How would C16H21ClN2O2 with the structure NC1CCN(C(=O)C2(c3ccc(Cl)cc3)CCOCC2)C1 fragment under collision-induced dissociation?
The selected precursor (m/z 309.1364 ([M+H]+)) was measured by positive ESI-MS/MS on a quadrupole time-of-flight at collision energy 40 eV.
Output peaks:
- BIG PEAKS [over 30%]: 125.0156 [C7H6Cl+], 130.0778 [C10H10+], 137.0157 [C8H6Cl+], 139.0313 [C8H8Cl+], 151.0313 [C9H8Cl+], 165.0472 [C10H10Cl+], 195.0577 [C11H12ClO+]
- MID-SIZE PEAKS [5 to 30%]: 177.0474 [C11H10Cl+]
